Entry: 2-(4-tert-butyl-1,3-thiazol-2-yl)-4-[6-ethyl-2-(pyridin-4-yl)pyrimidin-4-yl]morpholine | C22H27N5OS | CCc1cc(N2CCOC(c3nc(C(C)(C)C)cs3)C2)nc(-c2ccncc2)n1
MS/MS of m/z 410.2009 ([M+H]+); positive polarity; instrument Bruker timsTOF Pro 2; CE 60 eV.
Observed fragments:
105.045 14 C6H5N2+
184.087 16 C11H10N3+
213.114 45 C12H13N4+
227.093 46 C12H11N4O+
227.130 100 C13H15N4+
255.125 25 C14H15N4O+
269.140 34 C15H17N4O+
394.170 65 C21H24N5OS+
Collision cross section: 207.9
